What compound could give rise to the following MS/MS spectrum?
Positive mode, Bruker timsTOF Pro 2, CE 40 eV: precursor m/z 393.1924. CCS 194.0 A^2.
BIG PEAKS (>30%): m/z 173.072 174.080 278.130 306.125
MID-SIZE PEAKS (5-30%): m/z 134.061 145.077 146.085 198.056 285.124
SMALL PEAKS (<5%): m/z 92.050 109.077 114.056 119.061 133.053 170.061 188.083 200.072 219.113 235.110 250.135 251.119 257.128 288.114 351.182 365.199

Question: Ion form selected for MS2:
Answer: [M+H]+
Question: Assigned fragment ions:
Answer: 306.125 C18H16N3O2+; 278.130 C17H16N3O+; 174.080 C10H10N2O+
Question: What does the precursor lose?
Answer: C4H9NO (morpholine) to 306.125
Question: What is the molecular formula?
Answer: C22H24N4O3
Question: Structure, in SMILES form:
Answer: Cc1c(NCc2cc(=O)n3cccc(C)c3n2)cccc1C(=O)N1CCOCC1
Question: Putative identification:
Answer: 9-methyl-2-({[2-methyl-3-(morpholine-4-carbonyl)phenyl]amino}methyl)-4H-pyrido[1,2-a]pyrimidin-4-one
